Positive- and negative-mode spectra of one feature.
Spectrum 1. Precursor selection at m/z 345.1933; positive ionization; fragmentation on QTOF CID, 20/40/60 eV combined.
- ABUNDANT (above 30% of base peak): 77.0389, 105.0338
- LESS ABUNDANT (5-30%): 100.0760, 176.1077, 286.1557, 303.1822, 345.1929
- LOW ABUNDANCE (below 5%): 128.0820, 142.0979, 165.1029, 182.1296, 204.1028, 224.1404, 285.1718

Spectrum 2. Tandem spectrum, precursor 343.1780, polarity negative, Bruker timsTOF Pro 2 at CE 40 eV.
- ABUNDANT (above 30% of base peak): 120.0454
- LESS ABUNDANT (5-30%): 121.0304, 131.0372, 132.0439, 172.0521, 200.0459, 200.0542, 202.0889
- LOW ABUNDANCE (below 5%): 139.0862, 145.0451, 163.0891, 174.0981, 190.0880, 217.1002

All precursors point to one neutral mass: 344.1860 from 345.1933 as [M+H]+, 344.1853 from 343.1780 as [M-H]-.
Q: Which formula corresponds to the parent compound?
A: C18H24N4O3
Q: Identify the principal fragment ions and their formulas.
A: from the [M-H]- precursor, 172.0521 C9H6N3O-; 163.0891 C9H11N2O-; 120.0454 C7H6NO-
Q: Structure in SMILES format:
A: CC(=O)NC(C)(C)c1noc(C(NC(=O)c2ccccc2)C(C)C)n1
Q: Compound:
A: N-{1-[3-(2-acetamidopropan-2-yl)-1,2,4-oxadiazol-5-yl]-2-methylpropyl}benzamide
